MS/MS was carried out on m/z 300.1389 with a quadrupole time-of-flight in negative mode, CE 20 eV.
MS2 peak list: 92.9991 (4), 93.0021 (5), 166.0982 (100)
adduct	[M-H]-
formula	C13H23N3O3S
smiles	CCS(=O)(=O)CC(C)NC(=O)c1cc(CC(C)C)n[nH]1
